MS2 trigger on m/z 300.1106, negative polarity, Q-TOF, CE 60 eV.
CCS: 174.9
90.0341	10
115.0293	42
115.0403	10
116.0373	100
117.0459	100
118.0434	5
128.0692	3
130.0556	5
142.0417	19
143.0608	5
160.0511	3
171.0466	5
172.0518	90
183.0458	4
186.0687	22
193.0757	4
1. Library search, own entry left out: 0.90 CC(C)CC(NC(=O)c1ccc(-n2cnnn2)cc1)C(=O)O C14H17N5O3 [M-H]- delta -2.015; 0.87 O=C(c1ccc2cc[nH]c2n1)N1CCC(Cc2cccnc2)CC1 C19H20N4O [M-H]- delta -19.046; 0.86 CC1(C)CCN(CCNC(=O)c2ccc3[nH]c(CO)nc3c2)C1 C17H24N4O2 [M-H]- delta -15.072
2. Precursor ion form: [M-H]-
3. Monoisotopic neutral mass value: 301.1175
4. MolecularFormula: C14H15N5O3
5. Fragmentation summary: 116.0373 C4H6NO3-; 90.0341 C6H4N-
6. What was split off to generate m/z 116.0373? C10H8N4
7. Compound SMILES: O=C(O)C1CCCN(C(=O)c2ccc(-n3cnnn3)cc2)C1
